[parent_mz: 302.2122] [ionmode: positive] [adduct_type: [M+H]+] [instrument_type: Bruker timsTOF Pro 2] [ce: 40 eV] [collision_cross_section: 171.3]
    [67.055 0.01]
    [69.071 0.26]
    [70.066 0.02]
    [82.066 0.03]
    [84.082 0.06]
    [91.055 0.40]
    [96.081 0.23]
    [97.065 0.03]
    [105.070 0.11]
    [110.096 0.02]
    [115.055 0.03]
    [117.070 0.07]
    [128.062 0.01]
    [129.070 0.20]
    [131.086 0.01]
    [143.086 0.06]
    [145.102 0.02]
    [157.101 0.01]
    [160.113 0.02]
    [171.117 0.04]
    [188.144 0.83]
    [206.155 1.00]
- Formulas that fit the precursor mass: C12H27N7S (+0.2 ppm), C16H28FNO3 (-1.3 ppm), C19H27NO2 (+2.5 ppm), C14H28ClN5 (+5.3 ppm), C14H25F2N5 (-9.6 ppm); 9 CHNOPSFCl formulas within 10 ppm
- Predicted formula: C19H27NO2
- Identify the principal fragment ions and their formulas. 206.155 C13H20NO+; 188.144 C13H18N+; 129.070 C10H9+; 117.070 C9H9+; 105.070 C8H9+; 96.081 C6H10N+; 91.055 C7H7+; 69.071 C5H9+
- Count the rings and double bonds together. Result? 7
- What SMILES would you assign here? C1CCC(C(=O)N2CCCC(CO)(Cc3ccccc3)C2)C1
- Proposed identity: (3-benzyl-1-cyclopentanecarbonylpiperidin-3-yl)methanol
